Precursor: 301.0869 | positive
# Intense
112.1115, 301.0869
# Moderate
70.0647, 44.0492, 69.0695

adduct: [M+H]+
candidate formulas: C14H18Cl2N2O (0.0 ppm), C15H15F3OS (+0.2 ppm), C8H15F2N4O4P (-0.9 ppm), C12H16F4O2S (-3.6 ppm), C11H22FO2PS2 (+4.5 ppm); 28 CHNOPSFCl formulas within 5 ppm
formula: C14H18Cl2N2O
precursor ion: C14H19Cl2N2O+
fragments: 112.1115 C7H14N+, 70.0647 C4H8N+, 69.0695 C5H9+, 44.0492 C2H6N+
rdbe: 6
groups: amide, tertiary amine, benzene ring, piperidine, aryl chloride
smiles: CC1CCN(CC(=O)Nc2cc(Cl)ccc2Cl)CC1
instrument: Orbitrap ID-X
collision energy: NCE 20/30/60 merged
